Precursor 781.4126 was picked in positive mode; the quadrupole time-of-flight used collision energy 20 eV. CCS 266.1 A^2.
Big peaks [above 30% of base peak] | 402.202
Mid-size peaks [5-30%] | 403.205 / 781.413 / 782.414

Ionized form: [2M+Na]+. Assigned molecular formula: C20H25N7O. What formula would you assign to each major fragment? 402.202 C20H25N7NaO+. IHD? 12.
